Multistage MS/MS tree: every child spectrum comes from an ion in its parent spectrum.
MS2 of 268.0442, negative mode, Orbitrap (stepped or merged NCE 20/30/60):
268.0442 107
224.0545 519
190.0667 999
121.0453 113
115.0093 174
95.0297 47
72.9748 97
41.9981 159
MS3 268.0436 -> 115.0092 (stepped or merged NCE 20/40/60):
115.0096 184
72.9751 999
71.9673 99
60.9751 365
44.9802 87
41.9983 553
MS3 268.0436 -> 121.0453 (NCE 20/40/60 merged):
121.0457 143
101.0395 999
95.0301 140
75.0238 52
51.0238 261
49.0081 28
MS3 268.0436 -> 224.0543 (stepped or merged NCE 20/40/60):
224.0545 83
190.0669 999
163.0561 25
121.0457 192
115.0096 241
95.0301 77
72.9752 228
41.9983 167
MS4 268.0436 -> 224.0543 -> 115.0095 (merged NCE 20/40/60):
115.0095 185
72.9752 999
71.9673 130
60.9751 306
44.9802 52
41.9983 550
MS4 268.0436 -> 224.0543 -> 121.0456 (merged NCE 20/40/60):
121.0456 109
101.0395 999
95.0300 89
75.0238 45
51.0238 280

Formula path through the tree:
C12H11FNO3S- -(C8H6FO2)-> C4H5NOS-
C12H11FNO3S- -(C4H5NO3S)-> C8H6F-
C12H11FNO3S- -(CO2)-> C11H11FNOS- -(C7H6F)-> C4H5NOS-
C12H11FNO3S- -(CO2)-> C11H11FNOS- -(C3H5NOS)-> C8H6F-
adduct	[M-H]-
formula	C12H12FNO3S
smiles	c1(F)ccc(CC2SCC(C(=O)O)NC2=O)cc1
name	6-(4-fluorobenzyl)-5-oxothiomorpholine-3-carboxylic acid
